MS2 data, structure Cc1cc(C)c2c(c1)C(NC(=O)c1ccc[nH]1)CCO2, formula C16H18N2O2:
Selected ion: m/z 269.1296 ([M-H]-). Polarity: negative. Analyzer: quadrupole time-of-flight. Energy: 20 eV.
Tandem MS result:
m/z  Int.
269.130  46.1
241.098  5.0
176.108  100.0
148.076  12.9
121.066  4.2
109.041  64.5
CCS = 172.6
